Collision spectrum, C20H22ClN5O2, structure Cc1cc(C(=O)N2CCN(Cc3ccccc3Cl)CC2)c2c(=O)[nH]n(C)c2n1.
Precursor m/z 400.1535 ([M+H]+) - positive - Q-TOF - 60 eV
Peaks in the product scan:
strong (>30%): 125.0159 [C7H6Cl+]
medium (5-30%): 189.0782 162.0674 134.0723 107.0611 [C6H7N2+] 89.0394 [C7H5+]
weak (<5%): 190.0619 [C9H8N3O2+] 106.0528 [C6H6N2+] 99.0005 84.0688 [C4H8N2+] 83.0609 [C4H7N2+]
CCS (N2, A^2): 192.9
